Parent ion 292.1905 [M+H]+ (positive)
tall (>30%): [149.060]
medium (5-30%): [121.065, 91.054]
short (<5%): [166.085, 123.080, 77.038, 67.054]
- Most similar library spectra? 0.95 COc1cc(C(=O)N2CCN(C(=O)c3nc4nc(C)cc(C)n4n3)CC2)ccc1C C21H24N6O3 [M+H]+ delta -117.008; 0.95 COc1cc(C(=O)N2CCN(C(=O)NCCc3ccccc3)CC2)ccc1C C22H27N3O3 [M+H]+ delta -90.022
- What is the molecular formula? C17H25NO3
- Main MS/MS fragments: 149.060 C9H9O2+; 121.065 C8H9O+; 91.054 C7H7+
- Marker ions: 77.038 = phenyl
- Note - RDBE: 6
- SMILES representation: COc1ccc(C(=O)NCC2(O)CCCCCC2)c(C)c1
- Compound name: N-[(1-hydroxycycloheptyl)methyl]-4-methoxy-2-methylbenzamide
- Which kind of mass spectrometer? Bruker timsTOF Pro 2
- Which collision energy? 40 eV
- CCS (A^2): 172.8
